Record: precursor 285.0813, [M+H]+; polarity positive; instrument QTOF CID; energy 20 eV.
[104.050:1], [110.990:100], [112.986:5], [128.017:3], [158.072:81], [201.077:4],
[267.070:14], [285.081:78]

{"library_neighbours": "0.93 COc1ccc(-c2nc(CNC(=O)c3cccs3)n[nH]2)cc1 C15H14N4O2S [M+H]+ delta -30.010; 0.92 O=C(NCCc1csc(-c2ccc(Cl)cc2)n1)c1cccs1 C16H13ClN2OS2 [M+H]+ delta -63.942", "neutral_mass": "284.0732", "formula": "C14H12N4OS", "fragments": "267.070 C14H11N4S+; 201.077 C10H9N4O+; 158.072 C9H8N3+; 128.017 C5H6NOS+; 110.990 C5H3OS+", "smiles": "O=C(NCc1nc(-c2ccccc2)n[nH]1)c1cccs1"}
